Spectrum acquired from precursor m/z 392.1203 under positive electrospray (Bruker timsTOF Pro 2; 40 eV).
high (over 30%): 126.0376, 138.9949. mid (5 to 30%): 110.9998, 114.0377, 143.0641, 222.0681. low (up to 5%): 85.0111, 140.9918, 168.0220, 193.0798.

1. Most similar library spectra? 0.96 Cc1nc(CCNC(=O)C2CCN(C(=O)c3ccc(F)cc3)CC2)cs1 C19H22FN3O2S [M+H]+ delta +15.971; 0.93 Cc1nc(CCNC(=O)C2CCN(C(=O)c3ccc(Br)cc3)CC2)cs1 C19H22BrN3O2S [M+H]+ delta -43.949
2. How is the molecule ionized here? [M+H]+
3. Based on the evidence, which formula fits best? C19H22ClN3O2S
4. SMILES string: Cc1nc(CCNC(=O)C2CCN(C(=O)c3ccc(Cl)cc3)CC2)cs1
